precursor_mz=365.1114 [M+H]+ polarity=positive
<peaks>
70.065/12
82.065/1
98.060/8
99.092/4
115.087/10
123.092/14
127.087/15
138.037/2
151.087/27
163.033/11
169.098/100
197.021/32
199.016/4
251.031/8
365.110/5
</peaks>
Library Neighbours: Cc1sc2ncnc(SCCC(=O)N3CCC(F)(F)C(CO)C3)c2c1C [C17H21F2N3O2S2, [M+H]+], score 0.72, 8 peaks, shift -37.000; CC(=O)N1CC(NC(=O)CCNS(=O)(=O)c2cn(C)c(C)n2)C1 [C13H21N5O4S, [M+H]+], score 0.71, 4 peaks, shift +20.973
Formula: C16H20N4O2S2
Smiles: Cc1sc2ncnc(SCCC(=O)NC3CCCNC3=O)c2c1C
Name: 3-({5,6-dimethylthieno[2,3-d]pyrimidin-4-yl}sulfanyl)-N-(2-oxopiperidin-3-yl)propanamide
Instrument: Bruker timsTOF Pro 2
Collision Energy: 20/40/60 eV combined
Ccs: 183.4
